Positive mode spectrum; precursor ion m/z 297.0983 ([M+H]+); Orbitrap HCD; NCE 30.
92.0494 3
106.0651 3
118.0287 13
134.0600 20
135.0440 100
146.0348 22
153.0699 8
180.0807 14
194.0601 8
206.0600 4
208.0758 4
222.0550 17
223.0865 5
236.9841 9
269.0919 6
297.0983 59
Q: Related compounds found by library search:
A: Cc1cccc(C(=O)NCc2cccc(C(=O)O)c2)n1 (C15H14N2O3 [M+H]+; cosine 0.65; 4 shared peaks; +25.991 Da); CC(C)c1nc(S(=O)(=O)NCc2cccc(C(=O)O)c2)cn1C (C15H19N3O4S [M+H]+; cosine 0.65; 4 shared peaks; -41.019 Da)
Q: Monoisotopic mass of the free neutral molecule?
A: 296.0909
Q: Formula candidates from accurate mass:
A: C15H12N4O3 (+0.3 ppm), C7H14ClFN8O2 (-0.7 ppm), C9H17ClF4N2O2 (-1.5 ppm), C8H18ClN6O2P (-2.4 ppm), C10H12F4N4O2 (+4.7 ppm); 21 CHNOPSFCl formulas within 5 ppm
Q: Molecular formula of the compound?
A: C15H12N4O3
Q: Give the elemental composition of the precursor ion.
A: C15H13N4O3+
Q: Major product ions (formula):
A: 146.0348 C7H4N3O+, 135.0440 C8H7O2+, 134.0600 C8H8NO+, 106.0651 C7H8N+
Q: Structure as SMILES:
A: O=C(O)c1cccc(CNC(=O)c2ccc3n[nH]nc3c2)c1
